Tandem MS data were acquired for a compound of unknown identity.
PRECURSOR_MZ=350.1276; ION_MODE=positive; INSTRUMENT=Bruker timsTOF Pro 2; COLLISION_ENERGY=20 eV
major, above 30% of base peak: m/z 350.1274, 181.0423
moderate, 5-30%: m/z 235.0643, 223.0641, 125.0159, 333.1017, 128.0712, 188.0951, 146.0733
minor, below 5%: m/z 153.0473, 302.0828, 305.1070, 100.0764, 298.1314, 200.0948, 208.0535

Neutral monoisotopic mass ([M+H]+): 350.1276 - 1.0073 = 349.1203 Da
Neutral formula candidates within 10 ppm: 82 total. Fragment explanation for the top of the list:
C12H17F2N5O5 +1.6 ppm, 89%
C17H20ClN3O3 +2.9 ppm, 100%
C16H20N3O4P +3.4 ppm, 100%
C15H16FN5O4 +4.8 ppm, 89%
The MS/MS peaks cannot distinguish C17H20ClN3O3 from C16H20N3O4P. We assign C17H20ClN3O3 (+2.9 ppm error, RDBE 9).
Top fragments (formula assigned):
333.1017 C17H18ClN2O3+, loss of ammonia (H3N)
302.0828 C16H15ClN2O2+, loss of CH6NO
235.0643 C12H12ClN2O+, loss of C5H9NO2
223.0641 C11H12ClN2O+, loss of C6H9NO2
181.0423 C10H10ClO+, loss of C7H11N3O2
153.0473 C9H10Cl+, loss of C8H11N3O3
125.0159 C7H6Cl+, loss of C10H15N3O3; chlorobenzyl
Best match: COc1ccc(Cl)cc1C1(c2noc(C3OCCC3CN)n2)CC1 [C17H20ClN3O3]
Some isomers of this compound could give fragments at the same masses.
